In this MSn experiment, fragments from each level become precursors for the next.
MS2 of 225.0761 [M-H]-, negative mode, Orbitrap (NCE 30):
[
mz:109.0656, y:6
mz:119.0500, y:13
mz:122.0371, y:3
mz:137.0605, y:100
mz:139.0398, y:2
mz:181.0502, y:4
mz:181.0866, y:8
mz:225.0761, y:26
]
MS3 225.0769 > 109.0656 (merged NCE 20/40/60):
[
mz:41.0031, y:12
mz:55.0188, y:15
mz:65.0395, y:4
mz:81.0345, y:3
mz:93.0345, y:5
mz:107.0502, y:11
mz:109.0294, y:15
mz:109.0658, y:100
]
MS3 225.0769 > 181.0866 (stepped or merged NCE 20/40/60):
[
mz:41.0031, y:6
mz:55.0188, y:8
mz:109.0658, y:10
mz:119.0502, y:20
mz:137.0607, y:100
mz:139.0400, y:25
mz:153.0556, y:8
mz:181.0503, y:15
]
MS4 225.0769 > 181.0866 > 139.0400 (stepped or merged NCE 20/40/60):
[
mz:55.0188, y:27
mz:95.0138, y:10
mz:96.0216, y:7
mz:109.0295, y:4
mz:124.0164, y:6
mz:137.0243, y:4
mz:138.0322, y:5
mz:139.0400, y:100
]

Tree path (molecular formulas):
C11H13O5- -(C4H4O4)-> C7H9O-
C11H13O5- -(CO2)-> C10H13O3- -(C3H6)-> C7H7O3-
- Candidate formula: C11H14O5
- Which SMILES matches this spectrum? c1(C)c(O)c2c(oc1=O)C(C)(O)C(C)OC2
